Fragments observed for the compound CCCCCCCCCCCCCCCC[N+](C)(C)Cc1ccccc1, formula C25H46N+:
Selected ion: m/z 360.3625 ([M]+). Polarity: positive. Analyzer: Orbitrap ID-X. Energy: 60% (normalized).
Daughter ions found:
- 91.0540/100% [C7H7+]
- 58.0650/44% [C3H8N+]
- 268.3006/5% [C18H38N+]
- 65.0384/2%
